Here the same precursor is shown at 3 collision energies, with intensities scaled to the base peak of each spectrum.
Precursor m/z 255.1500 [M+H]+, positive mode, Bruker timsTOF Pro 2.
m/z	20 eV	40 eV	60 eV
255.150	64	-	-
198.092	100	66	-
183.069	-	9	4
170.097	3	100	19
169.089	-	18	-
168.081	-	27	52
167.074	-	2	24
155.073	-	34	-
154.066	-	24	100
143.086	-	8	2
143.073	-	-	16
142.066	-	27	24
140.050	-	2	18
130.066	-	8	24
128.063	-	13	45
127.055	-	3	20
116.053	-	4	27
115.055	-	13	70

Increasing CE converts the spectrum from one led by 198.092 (C13H12NO+) to one led by 154.066 (C11H8N+).
fragments: 198.092 C13H12NO+, 170.097 C12H12N+, 169.089 C12H11N+, 168.081 C12H10N+, 167.074 C12H9N+, 155.073 C11H9N+, 154.066 C11H8N+, 143.073 C10H9N+
formula: C16H18N2O
smiles: CCc1nc2ccccc2c(C)c1C(=O)NC1CC1
